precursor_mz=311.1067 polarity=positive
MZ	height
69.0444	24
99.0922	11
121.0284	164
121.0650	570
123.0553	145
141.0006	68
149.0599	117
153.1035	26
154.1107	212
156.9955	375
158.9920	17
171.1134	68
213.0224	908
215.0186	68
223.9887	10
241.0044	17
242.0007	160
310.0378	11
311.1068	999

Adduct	[M+H]+
Candidate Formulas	C14H15F5O2 (+0.7 ppm), C14H18N2O4S (+2.2 ppm), C17H17F3S (-2.8 ppm), C14H21ClF2OS (+7.9 ppm), C18H10N6 (+8.8 ppm); 54 CHNOPSFCl formulas within 10 ppm
Formula	C14H18N2O4S
Rdbe	7
Smiles	CC(c1nc(C(C)(C)C)no1)S(=O)(=O)c1ccc(O)cc1
Instrument	Bruker timsTOF Pro 2
Collision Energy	20 eV
Ccs	169.7
